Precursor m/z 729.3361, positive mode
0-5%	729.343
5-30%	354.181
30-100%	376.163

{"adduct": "[2M+Na]+", "formula": "C20H23N3O3", "smiles": "O=C(Nc1ccc(C(=O)N2CCCC2)cc1)c1noc2c1CCCCC2", "name": "N-[4-(pyrrolidine-1-carbonyl)phenyl]-4H,5H,6H,7H,8H-cyclohepta[d][1,2]oxazole-3-carboxamide", "instrument": "Bruker timsTOF Pro 2", "collision_energy": "stepped 20/40/60 eV", "ccs": "283.4"}
